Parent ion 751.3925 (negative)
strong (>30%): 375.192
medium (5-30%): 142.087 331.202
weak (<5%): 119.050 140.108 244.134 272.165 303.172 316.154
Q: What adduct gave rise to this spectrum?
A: [2M-H]-
Q: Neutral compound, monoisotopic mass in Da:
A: 376.1998
Q: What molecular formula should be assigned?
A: C20H28N2O5
Q: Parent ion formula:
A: C40H55N4O10-
Q: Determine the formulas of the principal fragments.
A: 375.192 C20H27N2O5-, 331.202 C19H27N2O3-, 303.172 C17H23N2O3-, 272.165 C17H22NO2-, 244.134 C15H18NO2-, 142.087 C7H12NO2-
Q: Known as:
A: rac-(2R,3R)-1-[3-acetamido-3-(2-ethoxyphenyl)propanoyl]-2-methylpiperidine-3-carboxylic acid
Q: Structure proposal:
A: CCOc1ccccc1C(CC(=O)N1CCCC(C(=O)O)C1C)NC(C)=O
Q: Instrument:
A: Bruker timsTOF Pro 2
Q: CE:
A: 20/40/60 eV combined
Q: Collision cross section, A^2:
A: 276.1
